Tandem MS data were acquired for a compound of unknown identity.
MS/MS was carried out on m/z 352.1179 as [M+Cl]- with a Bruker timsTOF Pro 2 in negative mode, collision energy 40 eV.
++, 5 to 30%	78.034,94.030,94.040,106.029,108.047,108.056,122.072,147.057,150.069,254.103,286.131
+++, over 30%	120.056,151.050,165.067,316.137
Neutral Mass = 317.1488
Precursor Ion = C15H19ClN5O3-
Formula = C15H19N5O3
Smiles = COc1ncccc1C(=O)N(C)CC1OCCC1c1ncn[nH]1
Name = 2-methoxy-N-methyl-N-{[(2S,3S)-3-(1H-1,2,4-triazol-5-yl)oxolan-2-yl]methyl}pyridine-3-carboxamide
